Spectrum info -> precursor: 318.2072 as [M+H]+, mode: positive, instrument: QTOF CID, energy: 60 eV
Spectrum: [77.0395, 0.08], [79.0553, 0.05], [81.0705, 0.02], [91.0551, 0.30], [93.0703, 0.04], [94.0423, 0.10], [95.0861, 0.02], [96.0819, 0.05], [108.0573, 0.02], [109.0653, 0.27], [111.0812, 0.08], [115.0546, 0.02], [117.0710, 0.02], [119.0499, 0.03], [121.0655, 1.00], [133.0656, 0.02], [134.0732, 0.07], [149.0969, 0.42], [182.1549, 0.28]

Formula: C19H27NO3. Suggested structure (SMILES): COc1ccc(C(C)(C)C(=O)N2CCC3(CCCOC3)C2)cc1.
